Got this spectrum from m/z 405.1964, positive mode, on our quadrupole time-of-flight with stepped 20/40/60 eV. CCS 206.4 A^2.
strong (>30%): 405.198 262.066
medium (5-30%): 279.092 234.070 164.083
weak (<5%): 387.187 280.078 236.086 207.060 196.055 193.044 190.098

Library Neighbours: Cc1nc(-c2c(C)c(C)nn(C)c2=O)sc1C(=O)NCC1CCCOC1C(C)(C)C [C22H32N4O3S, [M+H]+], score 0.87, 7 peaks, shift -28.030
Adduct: [M+H]+
Formula: C20H28N4O3S
Neutral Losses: H2O (water) to 387.187
Groups: amide; alcohol; thiazole
Smiles: Cc1nc(-c2c(C)c(C)nn(C)c2=O)sc1C(=O)NCC(O)C1CCCCC1
